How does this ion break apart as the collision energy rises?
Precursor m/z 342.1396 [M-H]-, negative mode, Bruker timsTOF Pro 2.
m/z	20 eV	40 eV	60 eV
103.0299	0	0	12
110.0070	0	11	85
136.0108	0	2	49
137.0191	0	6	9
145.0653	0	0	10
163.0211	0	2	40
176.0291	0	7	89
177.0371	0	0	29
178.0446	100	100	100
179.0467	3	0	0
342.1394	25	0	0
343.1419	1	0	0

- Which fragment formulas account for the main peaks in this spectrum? 178.0446 C8H8N3S-, 176.0291 C8H6N3S-, 103.0299 C6H3N2-
- Proposed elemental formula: C17H21N5OS
- SMILES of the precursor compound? CCCn1ccc(CNC(=O)c2sc3nc(C)nc(N)c3c2C)c1
- Give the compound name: 4-amino-2,5-dimethyl-N-[(1-propyl-1H-pyrrol-3-yl)methyl]thieno[2,3-d]pyrimidine-6-carboxamide
